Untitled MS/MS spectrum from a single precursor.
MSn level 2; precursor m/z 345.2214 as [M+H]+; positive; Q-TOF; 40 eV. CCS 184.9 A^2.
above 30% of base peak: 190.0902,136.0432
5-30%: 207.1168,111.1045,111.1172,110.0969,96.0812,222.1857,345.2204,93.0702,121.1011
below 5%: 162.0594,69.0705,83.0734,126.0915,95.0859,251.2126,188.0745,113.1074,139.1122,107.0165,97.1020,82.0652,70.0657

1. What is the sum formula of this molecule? C17H32N2O3S
2. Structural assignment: CC1CCC(CC(=O)NC2CCN(CCS(C)(=O)=O)CC2)CC1
